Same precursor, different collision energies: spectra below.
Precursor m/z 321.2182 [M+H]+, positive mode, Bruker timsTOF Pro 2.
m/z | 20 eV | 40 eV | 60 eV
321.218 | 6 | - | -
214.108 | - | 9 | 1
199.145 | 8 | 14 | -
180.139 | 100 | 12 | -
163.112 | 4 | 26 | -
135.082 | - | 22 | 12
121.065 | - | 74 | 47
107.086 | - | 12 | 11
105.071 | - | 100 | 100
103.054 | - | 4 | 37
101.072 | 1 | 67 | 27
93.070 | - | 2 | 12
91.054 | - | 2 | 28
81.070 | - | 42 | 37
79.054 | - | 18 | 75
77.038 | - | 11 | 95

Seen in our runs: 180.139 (C11H18NO+) tops the low-energy scan, 105.071 (C8H9+) tops the high-energy scan.
FRAGMENTS: 199.145 C10H19N2O2+; 180.139 C11H18NO+; 163.112 C11H15O+; 135.082 C9H11O+; 121.065 C8H9O+; 107.086 C8H11+; 105.071 C8H9+; 103.054 C8H7+
FORMULA: C18H28N2O3
SMILES: c1ccc(C)c(OCC(C)NC(=O)NC2CCC(O)CC2)c1C
